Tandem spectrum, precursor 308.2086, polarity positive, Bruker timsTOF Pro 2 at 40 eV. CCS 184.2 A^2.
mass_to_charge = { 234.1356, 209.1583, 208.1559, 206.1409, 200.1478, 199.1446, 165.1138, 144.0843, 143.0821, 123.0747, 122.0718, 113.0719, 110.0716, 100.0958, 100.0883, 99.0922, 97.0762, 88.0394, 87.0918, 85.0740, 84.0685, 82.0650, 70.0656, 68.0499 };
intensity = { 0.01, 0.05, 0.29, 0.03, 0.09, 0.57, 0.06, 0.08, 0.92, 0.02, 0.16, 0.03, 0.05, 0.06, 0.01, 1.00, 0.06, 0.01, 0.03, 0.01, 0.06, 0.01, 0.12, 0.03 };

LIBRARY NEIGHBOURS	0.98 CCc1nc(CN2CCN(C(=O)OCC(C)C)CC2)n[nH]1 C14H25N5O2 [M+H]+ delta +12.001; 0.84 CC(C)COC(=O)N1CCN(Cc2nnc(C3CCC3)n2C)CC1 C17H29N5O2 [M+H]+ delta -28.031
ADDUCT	[M+H]+
CANDIDATE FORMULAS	C15H25N5O2 (+1.6 ppm), C12H26FN5O3 (-2.1 ppm), C13H30N3O3P (-3.8 ppm), C10H26ClN9 (+4.4 ppm); 9 CHNOPSFCl formulas within 10 ppm
FORMULA	C15H25N5O2
PRECURSOR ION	C15H26N5O2+
FRAGMENTS	199.1446 C10H19N2O2+; 143.0821 C6H11N2O2+; 99.0922 C5H11N2+
NAME	2-methylpropyl 4-[(3-cyclopropyl-1H-1,2,4-triazol-5-yl)methyl]piperazine-1-carboxylate
SMILES	n1c(C2CC2)n[nH]c1CN1CCN(C(=O)OCC(C)C)CC1
